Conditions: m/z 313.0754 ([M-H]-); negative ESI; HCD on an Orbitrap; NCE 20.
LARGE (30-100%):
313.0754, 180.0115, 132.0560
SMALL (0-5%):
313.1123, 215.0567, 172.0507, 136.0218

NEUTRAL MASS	314.0837
CANDIDATE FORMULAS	C17H15ClN2O2 (+1.5 ppm), C13H16FN2O4P (-1.6 ppm), C15H14N4O2S (-3.4 ppm); 31 CHNOPSFCl formulas within 5 ppm
FORMULA	C15H14N4O2S
SMILES	Cc1ccsc1C(=O)NCC(=O)Nc1nc2ccccc2[nH]1
NAME	N-(1H-1,3-BENZODIAZOL-2-YL)-2-[(3-METHYLTHIOPHEN-2-YL)FORMAMIDO]ACETAMIDE
